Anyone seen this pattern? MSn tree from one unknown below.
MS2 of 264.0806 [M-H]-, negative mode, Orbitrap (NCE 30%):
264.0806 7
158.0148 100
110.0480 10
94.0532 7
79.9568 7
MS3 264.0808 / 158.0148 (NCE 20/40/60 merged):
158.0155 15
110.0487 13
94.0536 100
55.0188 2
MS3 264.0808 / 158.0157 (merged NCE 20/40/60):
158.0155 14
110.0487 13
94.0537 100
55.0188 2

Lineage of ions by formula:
C12H14N3O2S-, minus C7H8N gives C5H6N2O2S-
C12H14N3O2S-, minus C7H8N gives C5H6N2O2S-
Which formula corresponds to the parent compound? C12H15N3O2S
SMILES: Cc1[nH]nc(C)c1S(=O)(=O)N(C)c1ccccc1
